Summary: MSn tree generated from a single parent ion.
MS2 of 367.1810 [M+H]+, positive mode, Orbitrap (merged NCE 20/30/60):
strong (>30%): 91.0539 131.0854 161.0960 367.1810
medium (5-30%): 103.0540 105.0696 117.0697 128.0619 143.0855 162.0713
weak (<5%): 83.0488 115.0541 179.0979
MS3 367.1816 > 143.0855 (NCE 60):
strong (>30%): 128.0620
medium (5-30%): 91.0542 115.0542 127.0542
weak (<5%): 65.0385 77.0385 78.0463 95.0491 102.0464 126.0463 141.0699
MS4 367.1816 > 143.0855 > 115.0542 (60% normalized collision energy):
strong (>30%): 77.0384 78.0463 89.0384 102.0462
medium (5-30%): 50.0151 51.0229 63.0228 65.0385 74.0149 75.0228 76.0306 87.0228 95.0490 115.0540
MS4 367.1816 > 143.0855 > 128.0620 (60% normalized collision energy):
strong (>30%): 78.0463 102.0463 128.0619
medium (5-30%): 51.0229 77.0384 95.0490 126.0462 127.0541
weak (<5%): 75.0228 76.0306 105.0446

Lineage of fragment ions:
C22H24FN2O2+ -(C11H13FN2O2)-> C11H11+ -(C2H4)-> C9H7+
C22H24FN2O2+ -(C11H13FN2O2)-> C11H11+ -(CH3)-> C10H8+
- Which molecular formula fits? C22H23FN2O2
- SMILES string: O=C(NCCc1c[nH]c2ccc(F)cc12)C1(c2ccccc2)CCOCC1
